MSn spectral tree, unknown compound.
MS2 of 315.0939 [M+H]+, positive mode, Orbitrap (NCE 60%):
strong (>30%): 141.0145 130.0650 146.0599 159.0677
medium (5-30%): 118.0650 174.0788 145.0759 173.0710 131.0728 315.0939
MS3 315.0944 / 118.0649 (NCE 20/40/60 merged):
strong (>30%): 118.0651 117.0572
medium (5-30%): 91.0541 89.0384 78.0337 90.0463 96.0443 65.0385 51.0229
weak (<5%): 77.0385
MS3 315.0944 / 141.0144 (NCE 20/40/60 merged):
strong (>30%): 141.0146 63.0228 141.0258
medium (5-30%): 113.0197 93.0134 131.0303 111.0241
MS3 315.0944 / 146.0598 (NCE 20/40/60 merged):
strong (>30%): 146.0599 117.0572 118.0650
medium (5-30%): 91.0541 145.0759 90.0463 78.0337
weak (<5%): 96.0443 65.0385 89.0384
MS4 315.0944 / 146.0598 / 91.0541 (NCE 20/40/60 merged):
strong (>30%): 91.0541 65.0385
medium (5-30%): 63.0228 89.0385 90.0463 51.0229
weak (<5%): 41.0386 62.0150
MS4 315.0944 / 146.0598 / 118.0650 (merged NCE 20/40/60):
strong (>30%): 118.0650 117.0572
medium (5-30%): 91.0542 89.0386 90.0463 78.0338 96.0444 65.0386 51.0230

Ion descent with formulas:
C17H13F2N2O2+, minus C9H5F2NO2 gives C8H8N+
C17H13F2N2O2+, minus C10H10N2O gives C7H3F2O+
C17H13F2N2O2+, minus C8H5F2NO gives C9H8NO+, minus C2HNO gives C7H7+
C17H13F2N2O2+, minus C8H5F2NO gives C9H8NO+, minus CO gives C8H8N+
{"formula": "C17H12F2N2O2", "smiles": "O=C(NCc1ccnc(-c2ccco2)c1)c1c(F)cccc1F"}
